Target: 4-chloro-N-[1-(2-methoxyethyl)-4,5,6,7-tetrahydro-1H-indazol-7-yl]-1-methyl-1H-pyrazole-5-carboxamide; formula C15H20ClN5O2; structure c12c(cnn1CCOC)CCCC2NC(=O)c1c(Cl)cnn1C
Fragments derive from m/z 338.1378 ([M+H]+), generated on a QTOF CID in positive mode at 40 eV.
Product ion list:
# +++, over 30%
147.092, 149.108, 179.118
# ++, 5 to 30%
107.061, 120.081, 121.076
# +, up to 5%
94.065, 106.065, 119.061, 130.066, 132.068, 135.092, 143.002, 164.095
CCS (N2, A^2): 178.3
